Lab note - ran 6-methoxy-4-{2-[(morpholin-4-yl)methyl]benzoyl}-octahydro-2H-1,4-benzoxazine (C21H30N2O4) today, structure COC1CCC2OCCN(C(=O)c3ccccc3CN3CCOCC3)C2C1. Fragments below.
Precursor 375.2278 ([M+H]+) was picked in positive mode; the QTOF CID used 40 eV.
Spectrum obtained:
[79.0550,20] <C6H7+>,[91.0549,48] <C7H7+>,[119.0496,240] <C8H7O+>,[132.0450,37] <C8H6NO+>,[160.0761,220] <C10H10NO+>,[186.0918,40] <C12H12NO+>,[204.1023,999] <C12H14NO2+>,[288.1602,192] <C17H22NO3+>
Collision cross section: 191.9
